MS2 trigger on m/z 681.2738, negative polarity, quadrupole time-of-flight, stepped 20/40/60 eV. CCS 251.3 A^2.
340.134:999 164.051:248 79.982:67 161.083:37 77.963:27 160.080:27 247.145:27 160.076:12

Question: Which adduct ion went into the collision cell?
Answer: [2M-H]-
Question: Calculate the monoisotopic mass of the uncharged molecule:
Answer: 341.1409
Question: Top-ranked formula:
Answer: C15H23N3O4S
Question: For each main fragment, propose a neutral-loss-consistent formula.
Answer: 340.134 C15H22N3O4S-; 79.982 H2NO2S-
Question: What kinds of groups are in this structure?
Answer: amide, methoxy, sulfonamide, benzene ring, piperazine
Question: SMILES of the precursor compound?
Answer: COc1ccccc1C(C)CC(=O)N1CCN(S(N)(=O)=O)CC1
